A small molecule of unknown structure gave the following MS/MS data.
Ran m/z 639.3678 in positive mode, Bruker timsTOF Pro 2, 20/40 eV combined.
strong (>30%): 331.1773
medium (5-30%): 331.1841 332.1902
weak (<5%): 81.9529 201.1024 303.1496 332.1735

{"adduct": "[2M+Na]+", "fragments": "331.1773 C20H24N2NaO+, 201.1024 C12H13N2O+", "formula": "C20H24N2O", "rdbe": "10", "smiles": "c1c(C)ccc(C)c1NC(=O)CNC1(c2ccccc2)CCC1", "name": "N-(2,5-dimethylphenyl)-2-[(1-phenylcyclobutyl)amino]acetamide"}
